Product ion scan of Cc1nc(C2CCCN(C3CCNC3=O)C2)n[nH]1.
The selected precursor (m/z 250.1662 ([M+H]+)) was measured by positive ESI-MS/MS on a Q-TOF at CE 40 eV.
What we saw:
High: 193.145 [C10H17N4+]
Mid: 96.081 [C6H10N+]	110.072 [C5H8N3+]	110.097 [C7H12N+]	122.097 [C8H12N+]	136.088 [C7H10N3+]	150.103 [C8H12N3+]	205.145 [C11H17N4+]
Low: 127.087 [C6H11N2O+]	138.103 [C7H12N3+]	164.110	165.114 [C8H13N4+]
